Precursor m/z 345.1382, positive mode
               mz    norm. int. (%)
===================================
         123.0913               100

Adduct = [M+H]+
Neutral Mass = 344.1307
Candidate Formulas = C17H20N4O2S (+0.7 ppm), C12H23F2N2O5P (-1.0 ppm), C15H22FN2O4P (+2.3 ppm), C12H21ClN8S (+3.1 ppm); 33 CHNOPSFCl formulas within 5 ppm
Formula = C17H20N4O2S
Fragments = 123.0913 C7H11N2+
Smiles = CN(Cc1c(C)nn(C)c1C)S(=O)(=O)c1cccc2cccnc12
Instrument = Orbitrap ID-X
Collision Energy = NCE 20
